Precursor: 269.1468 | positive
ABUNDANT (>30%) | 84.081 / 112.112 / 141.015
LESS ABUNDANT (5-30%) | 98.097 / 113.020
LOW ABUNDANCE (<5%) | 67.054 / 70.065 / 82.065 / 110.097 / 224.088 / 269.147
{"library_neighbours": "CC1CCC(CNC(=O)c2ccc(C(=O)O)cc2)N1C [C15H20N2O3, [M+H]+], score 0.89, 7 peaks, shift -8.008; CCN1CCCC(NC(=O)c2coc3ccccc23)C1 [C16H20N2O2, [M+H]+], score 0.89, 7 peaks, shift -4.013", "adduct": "[M+H]+", "candidate_formulas": "C11H19F3N2O2 (-1.3 ppm), C14H18F2N2O (+3.0 ppm), C12H23F2O2P (-3.2 ppm); 17 CHNOPSFCl formulas within 10 ppm", "formula": "C14H18F2N2O", "fragments": "141.015 C7H3F2O+; 113.020 C6H3F2+; 112.112 C7H14N+; 98.097 C6H12N+; 84.081 C5H10N+", "smiles": "CCN1CCCC1CNC(=O)c1cc(F)cc(F)c1", "name": "N-[(1-ethylpyrrolidin-2-yl)methyl]-3,5-difluorobenzamide", "instrument": "Bruker timsTOF Pro 2", "collision_energy": "40 eV", "ccs": "160.0"}
